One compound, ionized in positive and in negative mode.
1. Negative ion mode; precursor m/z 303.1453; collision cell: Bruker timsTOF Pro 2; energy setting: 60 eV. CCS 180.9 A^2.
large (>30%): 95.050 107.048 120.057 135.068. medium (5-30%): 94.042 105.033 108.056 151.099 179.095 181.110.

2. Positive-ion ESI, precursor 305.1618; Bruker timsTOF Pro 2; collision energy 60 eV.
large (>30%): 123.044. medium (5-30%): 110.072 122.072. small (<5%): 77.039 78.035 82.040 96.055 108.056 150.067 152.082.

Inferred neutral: 304.1526 from 303.1453 as [M-H]-; 304.1545 from 305.1618 as [M+H]+
1. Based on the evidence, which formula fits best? C15H20N4O3
2. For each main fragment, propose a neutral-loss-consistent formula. from the [M-H]- precursor, 135.068 C6H7N4-; 120.057 C6H6N3-; 107.048 C7H7O-; 95.050 C6H7O-; 94.042 C4H4N3-
3. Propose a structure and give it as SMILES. N(C)(CC1OCCC1c1ncn[nH]1)C(=O)c1oc(C)cc1C
